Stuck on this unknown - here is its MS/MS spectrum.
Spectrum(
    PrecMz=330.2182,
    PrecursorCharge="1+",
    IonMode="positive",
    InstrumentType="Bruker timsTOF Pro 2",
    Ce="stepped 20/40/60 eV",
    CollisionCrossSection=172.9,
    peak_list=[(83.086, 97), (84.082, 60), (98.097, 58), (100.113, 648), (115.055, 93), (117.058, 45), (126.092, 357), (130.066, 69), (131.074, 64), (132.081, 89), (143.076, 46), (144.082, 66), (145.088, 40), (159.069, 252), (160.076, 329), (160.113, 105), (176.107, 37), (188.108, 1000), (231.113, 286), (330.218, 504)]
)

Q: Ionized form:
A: [M+H]+
Q: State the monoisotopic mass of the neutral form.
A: 329.2103
Q: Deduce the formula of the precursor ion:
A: C19H28N3O2+
Q: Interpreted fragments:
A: 188.108 C12H14NO+; 126.092 C7H12NO+; 100.113 C6H14N+
Q: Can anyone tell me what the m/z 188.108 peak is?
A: C12H14NO+
Q: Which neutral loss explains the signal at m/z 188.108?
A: C7H14N2O
Q: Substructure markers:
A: 130.066 = indolylmethyl (quinolinium)
Q: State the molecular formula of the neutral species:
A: C19H27N3O2
Q: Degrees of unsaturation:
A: 8
Q: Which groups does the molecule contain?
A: urea; benzene ring; indole; piperidine
Q: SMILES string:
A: CCOc1cccc2[nH]cc(CCNC(=O)N3CCCC(C)C3)c12
